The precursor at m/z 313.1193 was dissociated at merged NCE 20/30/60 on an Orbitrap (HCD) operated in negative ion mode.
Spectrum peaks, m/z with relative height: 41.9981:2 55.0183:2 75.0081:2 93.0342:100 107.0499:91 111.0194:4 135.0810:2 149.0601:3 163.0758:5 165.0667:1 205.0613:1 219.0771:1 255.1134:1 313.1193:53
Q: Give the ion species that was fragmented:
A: [M-H]-
Q: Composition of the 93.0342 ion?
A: C6H5O-
Q: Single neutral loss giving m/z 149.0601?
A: C8H8N2O2
Q: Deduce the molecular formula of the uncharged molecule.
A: C17H18N2O4
Q: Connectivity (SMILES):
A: Cc1ccc(OCC(=O)NNC(=O)COc2ccccc2)cc1
